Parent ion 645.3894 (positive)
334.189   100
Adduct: [2M+Na]+
Neutral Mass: 311.1998
Formula: C19H25N3O
Fragments: 334.189 C19H25N3NaO+
Instrument: Bruker timsTOF Pro 2
Collision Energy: 20 eV
Ccs: 274.2
